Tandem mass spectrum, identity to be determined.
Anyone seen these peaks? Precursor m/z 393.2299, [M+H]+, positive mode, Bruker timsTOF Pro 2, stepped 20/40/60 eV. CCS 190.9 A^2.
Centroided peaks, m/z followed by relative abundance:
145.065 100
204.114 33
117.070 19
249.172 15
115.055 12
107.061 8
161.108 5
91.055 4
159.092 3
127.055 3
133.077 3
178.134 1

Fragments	249.172 C13H21N4O+, 204.114 C11H14N3O+, 145.065 C10H9O+, 117.070 C9H9+, 115.055 C9H7+
Formula	C23H28N4O2
Groups	aniline nitrogen, urea, benzene ring, pyridine, piperidine, furan
Smiles	CCN(C(=O)NC1CCN(c2ccccn2)CC1)C(C)c1cc2ccccc2o1
